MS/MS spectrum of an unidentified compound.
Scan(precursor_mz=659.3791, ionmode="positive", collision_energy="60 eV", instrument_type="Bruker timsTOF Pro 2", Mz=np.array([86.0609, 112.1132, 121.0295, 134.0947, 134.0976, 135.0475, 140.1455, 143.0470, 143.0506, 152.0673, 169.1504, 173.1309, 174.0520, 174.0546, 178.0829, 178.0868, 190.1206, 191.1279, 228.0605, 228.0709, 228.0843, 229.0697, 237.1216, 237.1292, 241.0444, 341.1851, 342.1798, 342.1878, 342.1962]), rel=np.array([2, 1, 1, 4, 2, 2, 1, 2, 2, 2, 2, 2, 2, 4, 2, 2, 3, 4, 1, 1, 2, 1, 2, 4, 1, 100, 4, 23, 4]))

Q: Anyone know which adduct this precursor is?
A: [2M+Na]+
Q: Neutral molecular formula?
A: C18H26N2O3
Q: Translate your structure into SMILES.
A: CNC(=O)c1ccc(OC(C)C(=O)N(C)C2CCCCC2)cc1
